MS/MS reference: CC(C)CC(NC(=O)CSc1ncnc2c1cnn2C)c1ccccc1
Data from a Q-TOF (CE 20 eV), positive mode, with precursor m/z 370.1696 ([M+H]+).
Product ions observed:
tall (over 30%): m/z 207.0344 [C8H7N4OS+]
medium (5 to 30%): m/z 91.0549 [C7H7+] 105.0706 [C8H9+] 224.0612 [C8H10N5OS+]
short (up to 5%): m/z 147.1176 [C11H15+] 179.0397 [C7H7N4S+] 370.1708 [C19H24N5OS+]
CCS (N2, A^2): 195.9
